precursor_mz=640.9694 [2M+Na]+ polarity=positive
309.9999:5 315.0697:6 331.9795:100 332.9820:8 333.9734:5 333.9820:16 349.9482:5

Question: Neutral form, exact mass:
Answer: 308.9896
Question: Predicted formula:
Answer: C10H12ClNO4S2
Question: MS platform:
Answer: Bruker timsTOF Pro 2
Question: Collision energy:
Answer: 40 eV
Question: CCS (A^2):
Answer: 227.6
